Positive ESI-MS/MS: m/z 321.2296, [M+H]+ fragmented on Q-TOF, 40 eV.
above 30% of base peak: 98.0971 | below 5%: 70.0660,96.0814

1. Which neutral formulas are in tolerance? C10H28N10S (+1.3 ppm), C15H33N2O3P (-1.7 ppm), C17H28N4O2 (+3.4 ppm), C17H36OS2 (+4.9 ppm), C16H32O6 (+7.6 ppm); 12 CHNOPSFCl formulas within 10 ppm
2. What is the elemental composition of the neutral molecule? C17H28N4O2
3. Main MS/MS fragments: 98.0971 C6H12N+, 96.0814 C6H10N+, 70.0660 C4H8N+
4. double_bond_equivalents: 6
5. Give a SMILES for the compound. CC(C)c1cc(C(=O)N2CCN(C3CCCN(C)C3)CC2)no1
